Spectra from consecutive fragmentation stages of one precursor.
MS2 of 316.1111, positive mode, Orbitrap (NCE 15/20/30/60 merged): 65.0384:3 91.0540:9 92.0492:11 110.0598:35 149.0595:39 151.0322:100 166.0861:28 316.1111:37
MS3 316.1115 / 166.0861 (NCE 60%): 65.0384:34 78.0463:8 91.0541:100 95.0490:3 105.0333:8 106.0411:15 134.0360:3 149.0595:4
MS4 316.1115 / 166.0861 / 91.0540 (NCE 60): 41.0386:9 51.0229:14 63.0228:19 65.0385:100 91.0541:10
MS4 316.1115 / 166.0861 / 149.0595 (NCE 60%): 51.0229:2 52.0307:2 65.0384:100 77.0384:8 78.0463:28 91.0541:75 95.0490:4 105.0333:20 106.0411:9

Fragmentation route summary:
C16H18N3O2S+, minus C7H6N2S gives C9H12NO2+, minus C2H5NO2 gives C7H7+
C16H18N3O2S+, minus C7H6N2S gives C9H12NO2+, minus H3N gives C9H9O2+
Q: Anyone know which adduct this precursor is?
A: [M+H]+
Q: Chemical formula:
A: C16H17N3O2S
Q: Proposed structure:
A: COc1c(C)cccc1C(=O)NC(=S)Nc1cccc(C)n1
